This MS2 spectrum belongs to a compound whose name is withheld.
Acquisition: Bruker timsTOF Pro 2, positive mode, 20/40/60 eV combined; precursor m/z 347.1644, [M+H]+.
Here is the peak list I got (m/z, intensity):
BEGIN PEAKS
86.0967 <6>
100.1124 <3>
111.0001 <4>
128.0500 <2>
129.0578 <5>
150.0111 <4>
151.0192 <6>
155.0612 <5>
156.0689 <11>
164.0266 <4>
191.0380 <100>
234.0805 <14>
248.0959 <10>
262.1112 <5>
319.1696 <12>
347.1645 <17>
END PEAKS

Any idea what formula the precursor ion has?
C18H24ClN4O+
Main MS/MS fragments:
319.1696 C17H24ClN4+; 248.0959 C13H15ClN3+; 234.0805 C12H13ClN3+; 191.0380 C10H8ClN2+; 156.0689 C10H8N2+
Suggest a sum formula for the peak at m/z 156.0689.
C10H8N2+
Provide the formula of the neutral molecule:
C18H23ClN4O
Total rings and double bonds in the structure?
9
Detected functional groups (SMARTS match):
lactam; tertiary amine; benzene ring; pyrazole; aryl chloride
SMILES:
CCCN1CCCN(Cc2ccn(-c3ccc(Cl)cc3)n2)CC1=O
